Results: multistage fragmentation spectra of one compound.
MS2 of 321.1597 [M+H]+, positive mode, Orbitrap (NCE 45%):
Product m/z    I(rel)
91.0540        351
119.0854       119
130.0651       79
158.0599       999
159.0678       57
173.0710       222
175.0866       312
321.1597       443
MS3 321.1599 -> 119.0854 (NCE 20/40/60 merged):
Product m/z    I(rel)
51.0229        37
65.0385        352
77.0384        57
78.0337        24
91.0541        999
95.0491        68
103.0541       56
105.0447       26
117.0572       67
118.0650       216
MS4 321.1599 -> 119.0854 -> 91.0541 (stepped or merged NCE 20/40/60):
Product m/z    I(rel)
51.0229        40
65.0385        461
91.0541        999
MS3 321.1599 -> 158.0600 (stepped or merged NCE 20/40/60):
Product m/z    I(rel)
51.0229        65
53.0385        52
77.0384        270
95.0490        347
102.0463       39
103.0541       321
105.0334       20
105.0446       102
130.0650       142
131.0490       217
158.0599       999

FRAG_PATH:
C20H21N2O2+ -(C11H10N2O2)-> C9H11+ -(C2H4)-> C7H7+
C20H21N2O2+ -(C10H13NO)-> C10H8NO+
- So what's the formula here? C20H20N2O2
- SMILES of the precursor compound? CCC(C(=O)NCc1ccc(-c2ccoc2)nc1)c1ccccc1
